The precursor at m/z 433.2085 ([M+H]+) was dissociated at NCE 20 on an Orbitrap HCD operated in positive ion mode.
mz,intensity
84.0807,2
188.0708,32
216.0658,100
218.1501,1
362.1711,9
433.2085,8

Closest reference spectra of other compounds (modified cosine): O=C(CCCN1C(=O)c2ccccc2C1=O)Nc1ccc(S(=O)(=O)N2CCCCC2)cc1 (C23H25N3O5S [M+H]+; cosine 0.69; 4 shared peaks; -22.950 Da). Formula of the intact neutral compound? C21H28N4O6. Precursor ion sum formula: C21H29N4O6+. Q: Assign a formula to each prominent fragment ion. 362.1711 C18H24N3O5+; 216.0658 C12H10NO3+; 188.0708 C11H10NO2+. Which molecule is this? D-Ala-Lys-AMCA. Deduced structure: Cc1c(CC(=O)NCCCCC(NC(=O)C(C)N)C(=O)O)c(=O)oc2cc(N)ccc12.
